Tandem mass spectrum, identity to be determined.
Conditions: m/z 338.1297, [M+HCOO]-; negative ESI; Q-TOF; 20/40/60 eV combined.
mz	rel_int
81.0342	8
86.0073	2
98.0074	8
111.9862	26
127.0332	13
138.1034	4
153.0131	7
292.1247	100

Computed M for [M+HCOO]-: 338.1297 - 44.9982 = 293.1315
Of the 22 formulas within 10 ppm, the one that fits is C13H19N5OS (+1.6 ppm, RDBE 7).
Main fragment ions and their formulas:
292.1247 C13H18N5OS-, loss of formic acid from the adduct (CH2O2)
153.0131 C6H5N2OS-, loss of C8H15N3O2
138.1034 C7H12N3-, loss of C7H8N2O3S
127.0332 C5H7N2S-, loss of C9H13N3O3
98.0074 C4H4NS-, loss of C10H16N4O3
For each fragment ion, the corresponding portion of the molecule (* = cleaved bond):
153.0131 *C(=O)NCc1cnc(C)s1
138.1034 *Nc1cnn(C(C)(C)C)c1
127.0332 *NCc1cnc(C)s1
98.0074 *c1cnc(C)s1
All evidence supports C13H19N5OS with the connectivity Cc1ncc(CNC(=O)Nc2cnn(C(C)(C)C)c2)s1.
